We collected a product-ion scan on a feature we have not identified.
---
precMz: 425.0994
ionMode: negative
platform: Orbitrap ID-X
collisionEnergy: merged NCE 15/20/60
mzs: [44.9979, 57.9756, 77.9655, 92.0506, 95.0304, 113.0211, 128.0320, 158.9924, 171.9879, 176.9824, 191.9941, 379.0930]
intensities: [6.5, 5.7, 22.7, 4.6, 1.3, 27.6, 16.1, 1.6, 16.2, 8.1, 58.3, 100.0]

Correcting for [M+HCOO]-, the parent compound comes out at 425.0994 - 44.9982 = 380.1012 Da.
Only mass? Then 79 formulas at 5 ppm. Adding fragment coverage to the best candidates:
C11H18F2N8OS2 -0.3 ppm, 100%
C13H16N8O4S -0.9 ppm, 100%
C18H18F2N2O3S +1.5 ppm, 100%
C16H20F4N2S2 +2.1 ppm, 100%
Both C18H18F2N2O3S and C13H16N8O4S account for the product ions equally. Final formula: C18H18F2N2O3S (+1.5 ppm, RDBE 10).
Main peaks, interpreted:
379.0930 C18H17F2N2O3S-, loss of formic acid from the adduct (CH2O2)
176.9824 C6H3F2O2S-, loss of C13H16N2O3
171.9879 C6H3FNO2S-, loss of C13H16FNO3
113.0211 C6H3F2-, loss of C13H16N2O5S
92.0506 C6H6N-, loss of C13H13F2NO5S
77.9655 NO2S-, loss of C19H19F2NO3
57.9756 CNS-, loss of C18H19F2NO5
Here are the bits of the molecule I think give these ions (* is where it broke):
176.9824 *S(=O)(=O)c1cccc(F)c1F
113.0211 *c1cccc(F)c1F
92.0506 *Nc1ccccc1
Verdict: 1-(2,3-difluorobenzenesulfonyl)-N-phenylpiperidine-4-carboxamide, formula C18H18F2N2O3S, SMILES c1ccccc1NC(=O)C1CCN(S(=O)(=O)c2cccc(F)c2F)CC1.
